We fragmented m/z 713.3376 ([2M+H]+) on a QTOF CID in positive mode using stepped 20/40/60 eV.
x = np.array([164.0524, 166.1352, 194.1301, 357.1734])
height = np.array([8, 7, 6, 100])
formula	C19H21FN4O2
smiles	c1(F)ccc2c(c1)NC(=O)CC2C(=O)N1CCC(Cc2cnn(C)c2)C1
